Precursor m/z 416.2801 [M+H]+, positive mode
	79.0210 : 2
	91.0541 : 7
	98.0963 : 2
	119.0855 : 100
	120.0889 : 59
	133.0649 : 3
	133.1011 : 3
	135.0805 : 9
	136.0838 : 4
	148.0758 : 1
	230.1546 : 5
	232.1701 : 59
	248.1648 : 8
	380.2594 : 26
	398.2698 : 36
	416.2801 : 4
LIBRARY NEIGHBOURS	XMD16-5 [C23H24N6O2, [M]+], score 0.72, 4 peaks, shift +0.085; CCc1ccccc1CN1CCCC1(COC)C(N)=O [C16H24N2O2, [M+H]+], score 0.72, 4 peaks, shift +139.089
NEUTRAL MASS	415.2723
FORMULA	C25H37NO4
FRAGMENTS	398.2698 C25H36NO3+; 232.1701 C15H22NO+; 119.0855 C9H11+
SMILES	OCc1cc(C(O)CNCCCCCCOCCCCc2ccccc2)ccc1O
NAME	salmeterol
INSTRUMENT	Orbitrap ID-X
COLLISION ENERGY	20% (normalized)
